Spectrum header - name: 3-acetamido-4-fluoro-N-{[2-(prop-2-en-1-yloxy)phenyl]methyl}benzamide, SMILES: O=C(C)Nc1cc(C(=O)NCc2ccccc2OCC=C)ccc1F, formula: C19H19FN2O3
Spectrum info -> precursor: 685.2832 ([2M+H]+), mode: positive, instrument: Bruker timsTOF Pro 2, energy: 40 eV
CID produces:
> 30 % | 147.082
5–30 % | 91.055 [C7H7+]; 119.089; 209.071
